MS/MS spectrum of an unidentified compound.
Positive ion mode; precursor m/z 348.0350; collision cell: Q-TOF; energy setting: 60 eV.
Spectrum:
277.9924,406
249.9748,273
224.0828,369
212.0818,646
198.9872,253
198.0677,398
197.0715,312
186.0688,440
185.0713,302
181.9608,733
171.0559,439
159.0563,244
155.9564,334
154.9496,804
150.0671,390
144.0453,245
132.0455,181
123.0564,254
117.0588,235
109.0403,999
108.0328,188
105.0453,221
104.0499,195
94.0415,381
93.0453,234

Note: [M+H]+ assumed; M = 348.0350 - 1.0073 = 347.0277 Da.
The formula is C15H14BrN3O2 (+2.3 ppm, RDBE 10).
Working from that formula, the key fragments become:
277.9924 C11H9BrN3O+, loss of C4H6O
186.0688 C10H8N3O+, loss of C5H7BrO
171.0559 C10H7N2O+, loss of C5H8BrNO
154.9496 C6H4Br+, loss of C9H11N3O2
150.0671 C7H8N3O+, loss of C8H7BrO
Substructure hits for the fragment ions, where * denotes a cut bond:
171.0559 *c1cc(Oc2ccccc2*)ncn1
154.9496 *c1ccccc1Br
Identified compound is 6-[6-(2-bromophenoxy)pyrimidin-4-yl]-3-oxa-6-azabicyclo[3.1.1]heptane; C15H14BrN3O2; c1cccc(Oc2cc(N3C4COCC3C4)ncn2)c1Br
